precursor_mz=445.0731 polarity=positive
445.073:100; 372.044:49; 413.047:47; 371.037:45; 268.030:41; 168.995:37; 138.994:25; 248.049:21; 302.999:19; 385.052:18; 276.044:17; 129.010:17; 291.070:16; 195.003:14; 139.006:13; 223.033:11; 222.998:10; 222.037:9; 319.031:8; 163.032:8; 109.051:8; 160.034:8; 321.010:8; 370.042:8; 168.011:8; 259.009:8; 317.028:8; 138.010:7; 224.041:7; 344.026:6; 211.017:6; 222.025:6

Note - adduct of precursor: [M+H]+
What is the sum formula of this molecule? C20H17ClN4O4S
Precursor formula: C20H18ClN4O4S+
Product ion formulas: 413.047 C19H14ClN4O3S+, 385.052 C18H14ClN4O2S+, 371.037 C17H12ClN4O2S+, 370.042 C18H13ClN3O2S+, 291.070 C16H11N4S+, 248.049 C11H10N3O2S+, 168.011 C7H6NO2S+, 138.010 C7H5ClN+
Proposed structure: COC(=O)CC1N=C(c2ccc(Cl)cc2)c2c(sc(C(=O)O)c2C)-n2c(C)nnc21
Exam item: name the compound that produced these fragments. PROTAC BET-binding moiety 2
Which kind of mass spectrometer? Orbitrap ID-X, MSn scans merged into one pseudo-MS2
CE: merged NCE 20/30/40/60
